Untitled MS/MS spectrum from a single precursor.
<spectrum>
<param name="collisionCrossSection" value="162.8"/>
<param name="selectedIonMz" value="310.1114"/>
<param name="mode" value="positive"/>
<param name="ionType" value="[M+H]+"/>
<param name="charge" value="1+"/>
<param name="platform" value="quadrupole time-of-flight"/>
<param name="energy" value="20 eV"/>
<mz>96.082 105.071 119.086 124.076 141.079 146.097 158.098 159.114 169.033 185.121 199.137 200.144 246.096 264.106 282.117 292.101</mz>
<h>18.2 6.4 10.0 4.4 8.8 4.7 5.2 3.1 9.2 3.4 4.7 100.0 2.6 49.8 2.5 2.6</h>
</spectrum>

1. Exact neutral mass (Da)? 309.1035
2. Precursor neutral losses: CH2O2 (formic acid (or H2O + CO)) to 264.106
3. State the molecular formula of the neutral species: C15H19NO4S
4. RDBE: 7
5. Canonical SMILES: Cc1ccc(S(=O)(=O)N2CCCC3CC32C(=O)O)c(C)c1
